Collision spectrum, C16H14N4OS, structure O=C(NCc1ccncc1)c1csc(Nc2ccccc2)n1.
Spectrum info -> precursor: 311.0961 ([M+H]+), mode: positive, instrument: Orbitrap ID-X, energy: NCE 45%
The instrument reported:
107.0602 64 C6H7N2+
108.0680 999 C6H8N2+
135.0551 30 C7H7N2O+
150.0244 27
160.0629 20
175.0323 109 C9H7N2S+
177.0480 89 C9H9N2S+
190.0432 98 C9H8N3S+
293.0855 137 C16H13N4S+
311.0958 66 C16H15N4OS+
